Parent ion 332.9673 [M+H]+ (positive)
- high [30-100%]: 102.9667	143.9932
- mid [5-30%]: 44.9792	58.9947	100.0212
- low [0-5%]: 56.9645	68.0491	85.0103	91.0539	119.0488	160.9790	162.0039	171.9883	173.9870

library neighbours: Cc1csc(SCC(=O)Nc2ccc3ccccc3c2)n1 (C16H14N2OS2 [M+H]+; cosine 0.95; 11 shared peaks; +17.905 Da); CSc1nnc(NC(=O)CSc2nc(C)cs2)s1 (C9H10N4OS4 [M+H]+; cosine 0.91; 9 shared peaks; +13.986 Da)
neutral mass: 331.9612
formula: C12H10Cl2N2OS2
fragments: 143.9932 C5H6NS2+; 100.0212 C4H6NS+; 58.9947 C2H3S+
smiles: Clc1cccc(Cl)c1NC(=O)CSc1nc(C)cs1
instrument: Orbitrap ID-X
collision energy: NCE 60
